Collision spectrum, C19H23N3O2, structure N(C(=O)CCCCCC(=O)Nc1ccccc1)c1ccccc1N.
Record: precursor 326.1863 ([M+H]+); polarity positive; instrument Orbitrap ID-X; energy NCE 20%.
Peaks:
INTENSE, >30%	215.1181; 218.1178; 233.1287
MODERATE, 5-30%	120.0444; 125.0597; 200.1071; 308.1761; 326.1865
FAINT, <5%	94.0651; 109.0760; 143.0703; 172.1123; 190.1228
